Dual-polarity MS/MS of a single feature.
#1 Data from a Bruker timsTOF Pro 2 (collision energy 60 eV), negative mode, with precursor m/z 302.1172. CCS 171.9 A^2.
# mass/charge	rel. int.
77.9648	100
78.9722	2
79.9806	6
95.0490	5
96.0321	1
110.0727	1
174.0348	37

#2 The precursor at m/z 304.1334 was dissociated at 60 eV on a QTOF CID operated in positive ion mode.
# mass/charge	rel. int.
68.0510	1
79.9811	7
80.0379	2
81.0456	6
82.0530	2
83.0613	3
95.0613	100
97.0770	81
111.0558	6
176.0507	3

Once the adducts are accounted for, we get 303.1245 from 302.1172 as [M-H]-; 303.1261 from 304.1334 as [M+H]+.
Q: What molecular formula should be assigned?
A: C12H21N3O4S
Q: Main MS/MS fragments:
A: from the [M+H]+ precursor, 97.0770 C5H9N2+, 95.0613 C5H7N2+, 83.0613 C4H7N2+, 81.0456 C4H5N2+, 79.9811 H2NO2S+
Q: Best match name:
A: 3-(1,4-dimethyl-1H-pyrazole-5-sulfonamido)-4,4-dimethylpentanoic acid
Q: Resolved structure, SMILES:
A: Cc1cnn(C)c1S(=O)(=O)NC(CC(=O)O)C(C)(C)C
